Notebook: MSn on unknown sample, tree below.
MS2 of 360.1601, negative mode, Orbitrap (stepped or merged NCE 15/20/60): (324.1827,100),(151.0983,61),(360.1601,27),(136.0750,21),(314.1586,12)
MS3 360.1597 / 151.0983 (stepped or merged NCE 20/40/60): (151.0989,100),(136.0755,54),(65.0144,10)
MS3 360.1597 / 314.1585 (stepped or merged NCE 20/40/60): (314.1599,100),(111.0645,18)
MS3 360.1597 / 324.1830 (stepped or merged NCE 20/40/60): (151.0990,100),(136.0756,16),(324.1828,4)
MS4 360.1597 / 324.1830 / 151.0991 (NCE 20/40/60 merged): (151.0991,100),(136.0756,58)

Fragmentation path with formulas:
C18H23ClN5O-, minus C11H12ClNO gives C7H11N4-
C18H23ClN5O-, minus ClH gives C18H22N5O-, minus C11H11NO gives C7H11N4-
adduct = [M+Cl]-
formula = C18H23N5O
smiles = Cc1cc(NC(=O)NC2Cc3ccccc3C2C)c(N(C)C)nn1
name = rac-1-[3-(dimethylamino)-6-methylpyridazin-4-yl]-3-[(1R,2S)-1-methyl-2,3-dihydro-1H-inden-2-yl]urea
